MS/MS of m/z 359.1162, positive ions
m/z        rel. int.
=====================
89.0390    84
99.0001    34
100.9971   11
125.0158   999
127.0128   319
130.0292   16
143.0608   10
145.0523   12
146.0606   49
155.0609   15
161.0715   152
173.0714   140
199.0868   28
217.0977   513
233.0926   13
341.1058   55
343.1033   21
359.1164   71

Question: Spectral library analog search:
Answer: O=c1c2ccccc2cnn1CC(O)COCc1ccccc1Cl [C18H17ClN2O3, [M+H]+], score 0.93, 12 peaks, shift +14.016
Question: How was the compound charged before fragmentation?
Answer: [M+H]+
Question: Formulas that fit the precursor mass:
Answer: C19H19ClN2O3 (+1.4 ppm), C12H21F3N4OS2 (-5.5 ppm), C15H15ClN8O (+8.9 ppm); 106 CHNOPSFCl formulas within 10 ppm
Question: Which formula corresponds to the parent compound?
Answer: C19H19ClN2O3
Question: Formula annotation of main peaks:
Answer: 341.1058 C19H18ClN2O2+, 217.0977 C12H13N2O2+, 173.0714 C10H9N2O+, 161.0715 C9H9N2O+, 125.0158 C7H6Cl+, 89.0390 C7H5+
Question: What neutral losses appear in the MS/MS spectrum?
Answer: H2O (water) to 341.1058
Question: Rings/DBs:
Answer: 11
Question: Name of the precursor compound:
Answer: 2-{3-[(2-chlorophenyl)methoxy]-2-hydroxypropyl}-4-methyl-1,2-dihydrophthalazin-1-one
Question: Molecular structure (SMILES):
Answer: Cc1nn(CC(O)COCc2ccccc2Cl)c(=O)c2ccccc12
Question: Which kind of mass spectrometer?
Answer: Bruker timsTOF Pro 2
Question: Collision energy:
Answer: 20/40/60 eV combined
Question: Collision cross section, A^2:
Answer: 175.4
